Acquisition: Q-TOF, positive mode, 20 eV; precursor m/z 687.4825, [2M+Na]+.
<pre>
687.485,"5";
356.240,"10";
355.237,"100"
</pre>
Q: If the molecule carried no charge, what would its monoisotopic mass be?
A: 332.2464
Q: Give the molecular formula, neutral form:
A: C20H32N2O2
Q: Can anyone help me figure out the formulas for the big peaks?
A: 355.237 C20H32N2NaO2+
